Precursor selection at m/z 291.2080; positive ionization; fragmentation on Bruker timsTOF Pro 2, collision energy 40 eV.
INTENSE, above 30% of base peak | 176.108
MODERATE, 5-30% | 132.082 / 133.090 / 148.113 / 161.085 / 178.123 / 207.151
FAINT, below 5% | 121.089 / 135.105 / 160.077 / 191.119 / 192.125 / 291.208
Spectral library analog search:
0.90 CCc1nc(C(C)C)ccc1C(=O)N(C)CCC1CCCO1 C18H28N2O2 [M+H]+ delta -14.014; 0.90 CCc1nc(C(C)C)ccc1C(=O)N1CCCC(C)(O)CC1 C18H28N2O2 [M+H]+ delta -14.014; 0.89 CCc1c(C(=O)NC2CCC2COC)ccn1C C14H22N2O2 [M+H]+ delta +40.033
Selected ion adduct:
[M+H]+
Monoisotopic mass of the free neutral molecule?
290.1994
Candidate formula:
C17H26N2O2
Which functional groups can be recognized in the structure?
amide, alcohol, pyridine
Structure, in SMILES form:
C1(CO)(CN(C)C(=O)c2ccc(C(C)C)nc2CC)CC1
